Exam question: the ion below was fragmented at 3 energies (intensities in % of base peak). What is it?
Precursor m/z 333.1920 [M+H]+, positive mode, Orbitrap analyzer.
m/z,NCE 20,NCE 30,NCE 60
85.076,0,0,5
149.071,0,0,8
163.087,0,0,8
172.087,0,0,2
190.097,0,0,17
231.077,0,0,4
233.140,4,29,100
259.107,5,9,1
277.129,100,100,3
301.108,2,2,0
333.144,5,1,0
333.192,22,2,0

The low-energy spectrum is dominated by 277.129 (C13H17N4O3+), the high-energy spectrum by 233.140 (C12H17N4O+).
Base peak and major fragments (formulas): 277.129 C13H17N4O3+; 233.140 C12H17N4O+; 190.097 C10H12N3O+
Suggest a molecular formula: C17H24N4O3
Structure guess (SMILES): CC1CC(=O)c2ncnc(N3CCN(C(=O)OC(C)(C)C)CC3)c21
